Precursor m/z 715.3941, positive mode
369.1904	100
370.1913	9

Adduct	[2M+Na]+
Formula	C18H26N4O3
Instrument	Bruker timsTOF Pro 2
Collision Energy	20/40/60 eV combined
Ccs	272.9
